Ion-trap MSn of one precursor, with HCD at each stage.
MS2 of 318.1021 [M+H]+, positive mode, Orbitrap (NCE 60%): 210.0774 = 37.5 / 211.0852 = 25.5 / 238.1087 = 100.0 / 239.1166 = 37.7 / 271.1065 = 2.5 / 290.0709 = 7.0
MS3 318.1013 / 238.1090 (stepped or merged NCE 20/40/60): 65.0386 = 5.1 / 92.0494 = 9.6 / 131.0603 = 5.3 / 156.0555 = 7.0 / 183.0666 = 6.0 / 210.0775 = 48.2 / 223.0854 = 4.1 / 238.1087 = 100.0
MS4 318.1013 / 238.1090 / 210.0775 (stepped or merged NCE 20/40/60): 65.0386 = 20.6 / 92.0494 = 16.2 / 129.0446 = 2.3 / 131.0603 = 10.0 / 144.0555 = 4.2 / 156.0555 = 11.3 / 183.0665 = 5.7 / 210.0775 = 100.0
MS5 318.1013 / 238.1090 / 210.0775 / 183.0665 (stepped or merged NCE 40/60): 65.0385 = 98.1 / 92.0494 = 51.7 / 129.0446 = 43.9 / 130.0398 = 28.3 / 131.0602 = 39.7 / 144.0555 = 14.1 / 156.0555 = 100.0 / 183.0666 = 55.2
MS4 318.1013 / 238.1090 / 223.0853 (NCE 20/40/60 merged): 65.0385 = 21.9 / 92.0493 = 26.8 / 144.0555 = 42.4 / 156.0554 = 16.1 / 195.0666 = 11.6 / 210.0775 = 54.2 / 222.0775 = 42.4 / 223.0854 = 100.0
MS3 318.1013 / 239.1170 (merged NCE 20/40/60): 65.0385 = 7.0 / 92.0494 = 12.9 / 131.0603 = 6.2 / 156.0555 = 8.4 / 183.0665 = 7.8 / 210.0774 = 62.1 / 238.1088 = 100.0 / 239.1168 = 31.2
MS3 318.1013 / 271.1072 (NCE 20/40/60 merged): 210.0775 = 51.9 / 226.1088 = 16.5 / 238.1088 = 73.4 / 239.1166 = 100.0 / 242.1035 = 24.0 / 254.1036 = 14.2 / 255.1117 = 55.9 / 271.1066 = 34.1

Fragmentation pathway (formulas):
C14H16N5O2S+, minus CH4O2S gives C13H12N5+, minus C2H4 gives C11H8N5+, minus CHN gives C10H7N4+
C14H16N5O2S+, minus CH4O2S gives C13H12N5+, minus CH3 gives C12H9N5+
C14H16N5O2S+, minus CH3O2S gives C13H13N5+
C14H16N5O2S+, minus CH3S gives C13H13N5O2+
Formula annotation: C14H15N5O2S
Resolved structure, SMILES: CCn1cnc2c(Nc3ccc(S(C)(=O)=O)cc3)ncnc21
